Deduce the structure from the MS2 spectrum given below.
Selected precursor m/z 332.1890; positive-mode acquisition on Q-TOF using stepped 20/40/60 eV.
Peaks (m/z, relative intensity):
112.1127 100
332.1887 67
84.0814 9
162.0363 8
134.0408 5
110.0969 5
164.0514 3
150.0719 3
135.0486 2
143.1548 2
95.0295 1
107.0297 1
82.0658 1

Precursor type [M+H]+; M(neutral) = 332.1890 - 1.0073 = 331.1817 Da.
10 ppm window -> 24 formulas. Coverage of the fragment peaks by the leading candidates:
C14H23F2N5O2 -0.8 ppm, 89%
C15H27FN3O2P -2.3 ppm, 94%
C17H22FN5O +2.7 ppm, 95%
C16H27ClFN3O -2.9 ppm, 90%
The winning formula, C17H22FN5O, shows a +2.7 ppm deviation and RDBE 9.
The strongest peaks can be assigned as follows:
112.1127 C7H14N+, loss of C10H9FN4O
110.0969 C7H12N+, loss of C10H11FN4O
84.0814 C5H10N+, loss of C12H13FN4O; tetrahydropyridinium (piperidine type)
Substructure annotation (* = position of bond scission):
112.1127 *C1CCN(CC)CC1
110.0969 *C1CCN(CC)CC1
Identified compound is N-(1-ethylpiperidin-4-yl)-1-(4-fluorophenyl)-N-methyl-1H-1,2,3-triazole-4-carboxamide; C17H22FN5O; C(=O)(c1cn(-c2ccc(F)cc2)nn1)N(C)C1CCN(CC)CC1
